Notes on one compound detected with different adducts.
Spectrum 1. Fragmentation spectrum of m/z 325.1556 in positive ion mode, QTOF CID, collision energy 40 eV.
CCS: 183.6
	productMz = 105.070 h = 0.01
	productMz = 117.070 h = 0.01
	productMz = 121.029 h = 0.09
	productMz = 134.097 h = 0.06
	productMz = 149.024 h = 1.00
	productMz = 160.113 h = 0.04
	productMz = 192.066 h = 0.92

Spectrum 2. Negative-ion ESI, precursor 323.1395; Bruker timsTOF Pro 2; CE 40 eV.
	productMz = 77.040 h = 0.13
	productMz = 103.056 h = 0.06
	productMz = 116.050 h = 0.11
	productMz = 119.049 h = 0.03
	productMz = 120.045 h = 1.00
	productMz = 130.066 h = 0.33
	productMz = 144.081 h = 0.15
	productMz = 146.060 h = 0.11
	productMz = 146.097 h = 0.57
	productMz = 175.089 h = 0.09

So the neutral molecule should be 324.1483 from 325.1556 as [M+H]+; 324.1468 from 323.1395 as [M-H]-.
Formula	C19H20N2O3
Fragments	from the [M-H]- precursor, 146.097 C10H12N-, 144.081 C10H10N-, 130.066 C9H8N-, 120.045 C7H6NO-, 77.040 C6H5-
Name	4-{[2-(1,2,3,4-tetrahydroisoquinolin-2-yl)ethyl]carbamoyl}benzoic acid
Smiles	O=C(O)c1ccc(C(=O)NCCN2CCc3ccccc3C2)cc1
